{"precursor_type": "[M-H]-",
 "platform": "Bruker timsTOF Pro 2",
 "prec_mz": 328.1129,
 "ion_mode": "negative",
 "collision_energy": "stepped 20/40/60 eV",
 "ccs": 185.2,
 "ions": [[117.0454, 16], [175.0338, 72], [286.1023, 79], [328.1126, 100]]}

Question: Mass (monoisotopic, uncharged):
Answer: 329.1198
Question: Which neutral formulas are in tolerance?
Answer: C17H19N3O2S (+1.2 ppm), C14H17F2N3O4 (+4.4 ppm), C12H17F2N7S (-9.9 ppm); 54 CHNOPSFCl formulas within 10 ppm
Question: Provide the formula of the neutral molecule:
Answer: C17H19N3O2S
Question: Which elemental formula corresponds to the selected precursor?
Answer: C17H18N3O2S-
Question: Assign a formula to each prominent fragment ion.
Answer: 286.1023 C15H16N3OS-; 175.0338 C9H7N2S-
Question: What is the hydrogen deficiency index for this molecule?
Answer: 10
Question: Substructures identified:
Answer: amide; benzene ring; piperidine; thiazole
Question: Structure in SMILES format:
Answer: c1(-c2nccs2)cccc(NC(=O)C2CCN(C(C)=O)CC2)c1
Question: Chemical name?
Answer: 1-acetyl-N-[3-(1,3-thiazol-2-yl)phenyl]piperidine-4-carboxamide
